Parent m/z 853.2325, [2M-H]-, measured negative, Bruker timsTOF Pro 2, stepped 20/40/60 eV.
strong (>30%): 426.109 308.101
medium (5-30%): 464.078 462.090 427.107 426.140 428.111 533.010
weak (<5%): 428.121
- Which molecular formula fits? C19H20F3N3O3S
